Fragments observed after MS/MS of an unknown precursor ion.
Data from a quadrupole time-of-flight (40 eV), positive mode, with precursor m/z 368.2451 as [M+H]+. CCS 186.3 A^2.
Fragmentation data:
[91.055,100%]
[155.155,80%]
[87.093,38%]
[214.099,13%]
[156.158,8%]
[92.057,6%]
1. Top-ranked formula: C21H29N5O
2. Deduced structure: Cc1cc(NC(=O)N2CCN(C3CCCC3)CC2)n(Cc2ccccc2)n1
